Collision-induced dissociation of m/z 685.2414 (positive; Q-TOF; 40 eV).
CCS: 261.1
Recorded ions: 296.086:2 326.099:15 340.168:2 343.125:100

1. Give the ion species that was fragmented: [2M+H]+
2. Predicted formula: C16H23ClN2O2S
3. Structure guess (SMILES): Cc1csc(C(=O)N2CCC(C3CC(N)CCO3)CC2)c1Cl
